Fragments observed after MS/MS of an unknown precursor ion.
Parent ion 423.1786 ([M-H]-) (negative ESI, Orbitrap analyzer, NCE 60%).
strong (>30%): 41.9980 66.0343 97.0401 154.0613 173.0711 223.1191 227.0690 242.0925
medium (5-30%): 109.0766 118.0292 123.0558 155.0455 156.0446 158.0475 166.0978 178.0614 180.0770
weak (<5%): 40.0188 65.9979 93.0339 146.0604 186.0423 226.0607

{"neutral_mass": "424.1859", "precursor_ion": "C21H23N6O4-", "fragments": "242.0925 C13H12N3O2-, 223.1191 C10H15N4O2-, 97.0401 C4H5N2O-, 66.0343 C4H4N-, 41.9980 CNO-", "diagnostic_ions": "41.9980 = cyanate", "formula": "C21H24N6O4", "groups": "amide, methoxy, aniline nitrogen, benzene ring, piperazine, pyrazole, pyrimidine", "smiles": "COc1ccccc1-c1cc(C(=O)N2CCN(c3cc(=O)n(C)c(=O)n3C)CC2)[nH]n1"}
